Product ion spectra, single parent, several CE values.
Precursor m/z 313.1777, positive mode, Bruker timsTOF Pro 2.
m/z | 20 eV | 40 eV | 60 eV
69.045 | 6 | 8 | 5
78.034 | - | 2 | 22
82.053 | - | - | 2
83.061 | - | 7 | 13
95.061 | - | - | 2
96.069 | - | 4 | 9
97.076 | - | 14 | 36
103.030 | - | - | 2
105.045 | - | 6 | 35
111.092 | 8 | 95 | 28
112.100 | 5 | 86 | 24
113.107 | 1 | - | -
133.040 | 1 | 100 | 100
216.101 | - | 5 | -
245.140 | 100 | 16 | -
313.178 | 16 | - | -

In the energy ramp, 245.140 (C13H17N4O+) starts as the base peak and 133.040 (C7H5N2O+) ends as it.
Q: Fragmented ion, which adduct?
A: [M+H]+
Q: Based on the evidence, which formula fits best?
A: C16H20N6O
Q: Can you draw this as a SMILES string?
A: CCN1CCN(C(=O)c2cc(C#N)cn2C)CC1c1ncc[nH]1
